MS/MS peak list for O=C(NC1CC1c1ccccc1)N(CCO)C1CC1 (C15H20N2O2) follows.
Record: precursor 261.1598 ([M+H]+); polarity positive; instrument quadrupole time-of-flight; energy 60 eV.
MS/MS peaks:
77.039 ... 0.03
91.055 ... 1.00
115.055 ... 0.63
117.070 ... 0.12
118.066 ... 0.07
119.074 ... 0.09
